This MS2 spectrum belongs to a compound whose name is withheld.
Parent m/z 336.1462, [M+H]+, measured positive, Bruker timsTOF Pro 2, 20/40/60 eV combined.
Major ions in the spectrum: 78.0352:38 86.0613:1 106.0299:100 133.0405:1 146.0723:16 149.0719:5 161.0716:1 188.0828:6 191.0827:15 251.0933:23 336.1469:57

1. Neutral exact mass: 335.1382
2. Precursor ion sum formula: C18H18N5O2+
3. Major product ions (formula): 191.0827 C10H11N2O2+, 188.0828 C10H10N3O+, 146.0723 C8H8N3+, 106.0299 C6H4NO+, 78.0352 C5H4N+
4. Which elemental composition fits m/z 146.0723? C8H8N3+
5. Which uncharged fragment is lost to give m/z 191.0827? C8H7N3
6. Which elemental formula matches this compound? C18H17N5O2
7. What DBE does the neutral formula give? 13
8. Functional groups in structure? amide, benzene ring, pyridine, morpholine
9. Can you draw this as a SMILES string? O=C(c1cccnc1)N1CCOCC1c1ncnn1-c1ccccc1
10. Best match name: 3-(1-phenyl-1H-1,2,4-triazol-5-yl)-4-(pyridine-3-carbonyl)morpholine
